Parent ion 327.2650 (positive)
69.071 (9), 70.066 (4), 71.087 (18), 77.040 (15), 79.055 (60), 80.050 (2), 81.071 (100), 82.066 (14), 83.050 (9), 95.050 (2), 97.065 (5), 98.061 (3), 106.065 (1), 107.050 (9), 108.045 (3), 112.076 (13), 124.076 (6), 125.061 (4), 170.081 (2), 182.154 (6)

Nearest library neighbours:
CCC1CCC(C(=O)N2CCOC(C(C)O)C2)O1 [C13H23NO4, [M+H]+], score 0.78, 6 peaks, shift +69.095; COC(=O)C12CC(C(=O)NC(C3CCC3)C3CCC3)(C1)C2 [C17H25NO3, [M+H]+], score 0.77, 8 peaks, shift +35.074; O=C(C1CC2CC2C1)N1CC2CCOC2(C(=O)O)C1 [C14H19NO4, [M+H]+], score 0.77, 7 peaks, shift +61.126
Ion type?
[M+H]+
Which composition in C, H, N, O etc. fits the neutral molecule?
C18H34N2O3
How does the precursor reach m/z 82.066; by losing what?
C13H27NO3
Canonical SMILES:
CC(C)(C)CNC(=O)CC1(C(=O)NCC(C)(C)C)CCOCC1
Which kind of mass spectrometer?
Bruker timsTOF Pro 2
Which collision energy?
60 eV
CCS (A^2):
187.9
